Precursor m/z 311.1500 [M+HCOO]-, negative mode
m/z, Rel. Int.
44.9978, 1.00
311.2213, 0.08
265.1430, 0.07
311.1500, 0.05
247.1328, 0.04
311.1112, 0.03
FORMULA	C15H22O4
CLASS	Prenol lipids / Terpene lactones
NP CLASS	Terpenoids; Sesquiterpenoids
SMILES	CC1=C2CC3C(CCC3(C)O)C(C)(O)CC2OC1=O
NAME	Zedoalactone c
MAIN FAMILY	Zingiberaceae
INSTRUMENT	Orbitrap ID-X
COLLISION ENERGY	NCE 15
